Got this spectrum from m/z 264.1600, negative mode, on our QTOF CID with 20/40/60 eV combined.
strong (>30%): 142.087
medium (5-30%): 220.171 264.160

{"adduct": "[M-H]-", "formula": "C15H23NO3", "fragments": "220.171 C14H22NO-, 142.087 C7H12NO2-", "smiles": "CC1CCC(C(=O)O)CN1C(=O)CC1=CCCCC1"}
